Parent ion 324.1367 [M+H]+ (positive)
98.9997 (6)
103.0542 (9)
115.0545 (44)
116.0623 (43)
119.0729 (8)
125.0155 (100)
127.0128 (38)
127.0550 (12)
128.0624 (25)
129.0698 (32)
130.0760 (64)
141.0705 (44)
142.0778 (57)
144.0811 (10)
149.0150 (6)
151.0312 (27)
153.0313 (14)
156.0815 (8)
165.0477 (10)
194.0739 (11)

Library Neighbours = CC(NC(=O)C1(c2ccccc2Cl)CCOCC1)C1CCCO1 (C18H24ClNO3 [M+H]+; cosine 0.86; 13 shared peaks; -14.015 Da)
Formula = C17H22ClNO3
Precursor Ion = C17H23ClNO3+
Fragments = 142.0778 C11H10+, 141.0705 C11H9+, 130.0760 C10H10+, 125.0155 C7H6Cl+, 115.0545 C9H7+
Diagnostic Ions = 125.0155 = chlorobenzyl
Groups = amide; alcohol; benzene ring; pyrrolidine; aryl chloride
Smiles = C1CC1COCC(=O)N1CC(CO)C(c2ccc(Cl)cc2)C1
Instrument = Bruker timsTOF Pro 2
Collision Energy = 60 eV
Ccs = 182.3
